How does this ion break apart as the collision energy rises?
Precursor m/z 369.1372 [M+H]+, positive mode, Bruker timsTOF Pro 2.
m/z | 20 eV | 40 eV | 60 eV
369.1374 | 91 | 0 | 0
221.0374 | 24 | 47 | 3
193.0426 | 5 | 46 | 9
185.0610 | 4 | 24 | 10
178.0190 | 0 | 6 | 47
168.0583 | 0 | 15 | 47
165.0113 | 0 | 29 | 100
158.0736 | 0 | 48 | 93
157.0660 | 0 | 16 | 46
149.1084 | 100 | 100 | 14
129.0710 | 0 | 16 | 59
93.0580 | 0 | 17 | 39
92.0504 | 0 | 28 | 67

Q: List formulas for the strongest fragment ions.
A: 221.0374 C12H10ClO2+, 193.0426 C11H10ClO+, 185.0610 C12H9O2+, 178.0190 C10H7ClO+, 165.0113 C9H6ClO+, 157.0660 C11H9O+, 129.0710 C10H9+, 93.0580 C6H7N+
Q: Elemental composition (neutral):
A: C21H21ClN2O2
Q: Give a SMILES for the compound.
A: O=C(C1CC12CCOc1ccc(Cl)cc12)N(Cc1ccccn1)C1CC1
